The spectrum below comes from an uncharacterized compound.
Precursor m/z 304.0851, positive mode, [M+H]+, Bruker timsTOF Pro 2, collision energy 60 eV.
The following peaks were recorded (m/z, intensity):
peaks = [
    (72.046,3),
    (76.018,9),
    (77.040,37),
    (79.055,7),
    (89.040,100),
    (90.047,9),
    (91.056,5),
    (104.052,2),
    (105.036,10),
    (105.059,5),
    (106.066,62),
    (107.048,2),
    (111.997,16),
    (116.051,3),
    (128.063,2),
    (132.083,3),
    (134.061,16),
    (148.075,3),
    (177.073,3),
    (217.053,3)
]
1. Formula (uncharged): C15H14ClN3O2
2. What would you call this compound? N-(5-chloropyridin-2-yl)-4-(acetamidomethyl)benzamide
3. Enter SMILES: CC(=O)NCc1ccc(C(=O)Nc2ccc(Cl)cn2)cc1
